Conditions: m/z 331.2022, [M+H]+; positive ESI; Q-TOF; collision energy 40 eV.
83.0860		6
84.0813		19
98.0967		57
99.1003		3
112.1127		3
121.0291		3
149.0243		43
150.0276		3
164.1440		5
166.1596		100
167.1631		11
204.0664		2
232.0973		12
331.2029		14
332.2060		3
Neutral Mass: 330.1943
Formula: C19H26N2O3
Precursor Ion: C19H27N2O3+
Fragments: 232.0973 C13H14NO3+; 166.1596 C11H20N+; 164.1440 C11H18N+; 149.0243 C8H5O3+; 98.0967 C6H12N+; 84.0813 C5H10N+; 83.0860 C6H11+
Smiles: O=C(O)c1ccc(C(=O)NC2CCN(CC3CCCC3)CC2)cc1
